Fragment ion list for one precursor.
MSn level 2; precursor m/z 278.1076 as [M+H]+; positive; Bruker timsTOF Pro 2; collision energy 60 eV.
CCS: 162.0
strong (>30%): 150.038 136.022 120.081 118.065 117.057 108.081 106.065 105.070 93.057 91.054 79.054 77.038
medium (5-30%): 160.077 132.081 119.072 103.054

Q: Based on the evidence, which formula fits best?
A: C12H15N5OS
Q: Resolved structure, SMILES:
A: Cc1cccc(NC(=O)CSc2nnnn2C)c1C
